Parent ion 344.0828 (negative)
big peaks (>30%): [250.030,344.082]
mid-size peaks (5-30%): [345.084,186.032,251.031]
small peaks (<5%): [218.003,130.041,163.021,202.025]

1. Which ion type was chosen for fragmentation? [M-H]-
2. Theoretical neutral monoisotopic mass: 345.0896
3. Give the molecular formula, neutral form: C15H15N5O3S
4. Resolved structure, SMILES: COC(=O)c1cc(C)nc2nc(SCCc3cn[nH]c3)[nH]c(=O)c12
5. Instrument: Bruker timsTOF Pro 2
6. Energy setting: 20/40/60 eV combined
7. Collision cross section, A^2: 182.0
